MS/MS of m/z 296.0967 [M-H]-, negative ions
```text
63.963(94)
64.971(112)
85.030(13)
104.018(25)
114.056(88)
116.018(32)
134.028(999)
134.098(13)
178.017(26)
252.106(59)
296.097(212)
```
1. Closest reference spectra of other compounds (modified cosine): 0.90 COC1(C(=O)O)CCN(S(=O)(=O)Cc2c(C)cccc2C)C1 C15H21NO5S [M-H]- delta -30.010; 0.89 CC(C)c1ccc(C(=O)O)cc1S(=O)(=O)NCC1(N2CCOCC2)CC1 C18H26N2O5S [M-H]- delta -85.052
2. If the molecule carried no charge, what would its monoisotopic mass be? 297.1035
3. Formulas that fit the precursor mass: C14H19NO4S (+1.7 ppm), C7H16F5N5S (-2.3 ppm), C15H15N5S (-2.8 ppm), C7H14ClF2N9 (+3.7 ppm), C11H23NO4S2 (-9.7 ppm); 32 CHNOPSFCl formulas within 10 ppm
4. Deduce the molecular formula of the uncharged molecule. C14H19NO4S
5. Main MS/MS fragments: 252.106 C13H18NO2S-; 134.028 C4H8NO2S-; 116.018 C4H6NOS-; 114.056 C5H8NO2-; 64.971 HO2S-; 63.963 O2S-
6. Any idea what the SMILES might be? CC(CS(=O)(=O)N1CC(C)(C(=O)O)C1)c1ccccc1
7. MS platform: Bruker timsTOF Pro 2
8. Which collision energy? stepped 20/40/60 eV
9. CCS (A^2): 168.1
